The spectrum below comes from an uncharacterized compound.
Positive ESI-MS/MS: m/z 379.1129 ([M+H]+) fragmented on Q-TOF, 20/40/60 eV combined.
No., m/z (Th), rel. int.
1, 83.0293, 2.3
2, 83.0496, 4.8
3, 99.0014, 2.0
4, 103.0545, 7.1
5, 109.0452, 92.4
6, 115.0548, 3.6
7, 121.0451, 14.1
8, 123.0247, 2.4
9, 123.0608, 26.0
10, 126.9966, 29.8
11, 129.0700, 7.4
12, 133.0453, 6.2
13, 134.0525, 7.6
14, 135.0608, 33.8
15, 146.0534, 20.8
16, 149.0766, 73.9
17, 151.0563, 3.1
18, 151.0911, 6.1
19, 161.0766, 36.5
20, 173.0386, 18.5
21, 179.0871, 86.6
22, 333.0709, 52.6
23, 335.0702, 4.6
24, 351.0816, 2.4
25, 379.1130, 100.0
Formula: C18H19FN2O4S
Smiles: CCOC(=O)c1csc(NC(=O)C2(c3cccc(F)c3)CCOCC2)n1
